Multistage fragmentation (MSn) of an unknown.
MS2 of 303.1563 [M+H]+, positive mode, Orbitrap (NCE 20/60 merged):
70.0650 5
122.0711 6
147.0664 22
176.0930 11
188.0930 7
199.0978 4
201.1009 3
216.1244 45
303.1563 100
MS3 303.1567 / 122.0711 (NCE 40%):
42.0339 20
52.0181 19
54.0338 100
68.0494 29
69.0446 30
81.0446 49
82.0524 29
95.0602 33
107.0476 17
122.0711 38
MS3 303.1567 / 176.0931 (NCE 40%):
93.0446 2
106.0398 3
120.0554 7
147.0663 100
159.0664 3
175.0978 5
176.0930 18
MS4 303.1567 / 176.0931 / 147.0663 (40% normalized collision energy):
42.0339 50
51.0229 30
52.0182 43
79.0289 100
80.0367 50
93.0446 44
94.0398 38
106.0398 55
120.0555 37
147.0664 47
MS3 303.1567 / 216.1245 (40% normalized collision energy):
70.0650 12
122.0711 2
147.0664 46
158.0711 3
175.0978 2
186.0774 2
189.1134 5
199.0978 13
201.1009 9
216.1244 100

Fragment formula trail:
C14H19N6O2+, minus C6H9NO2 gives C8H10N5+, minus CH3N gives C7H7N4+
C14H19N6O2+, minus C3H5NO2 gives C11H14N5+
FORMULA: C14H18N6O2
SMILES: n1c(C)nc(N2CCC(N3CCOC3=O)C2)c2cnn(C)c12
